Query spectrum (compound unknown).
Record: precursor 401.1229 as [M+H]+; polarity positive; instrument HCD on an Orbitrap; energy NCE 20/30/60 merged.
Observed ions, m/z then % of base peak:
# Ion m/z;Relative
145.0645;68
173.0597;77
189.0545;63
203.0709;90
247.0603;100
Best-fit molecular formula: C21H20O8
NP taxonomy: Shikimates and Phenylpropanoids; Lignans; Arylnaphthalene and aryltetralin lignans
Common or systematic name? 4-hydroxy-9-(4-hydroxy-3,5-dimethoxy-phenyl)-5a,6,8a,9-tetrahydro-5H-isobenzofuro[6,5-f][1,3]benzodioxol-8-one
Which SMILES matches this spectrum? COc1cc(C2c3cc4c(c(O)c3CC3COC(=O)C32)OCO4)cc(OC)c1O
